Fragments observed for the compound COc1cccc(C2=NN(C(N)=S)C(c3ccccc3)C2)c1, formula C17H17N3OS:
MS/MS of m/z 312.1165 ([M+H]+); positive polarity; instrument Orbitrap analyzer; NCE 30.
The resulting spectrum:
148.0212 [999] "C8H6NS+"
191.0270 [152] "C9H7N2OS+"
217.0427 [22] "C11H9N2OS+"
236.1066 [59] "C16H14NO+"
295.0896 [88] "C17H15N2OS+"
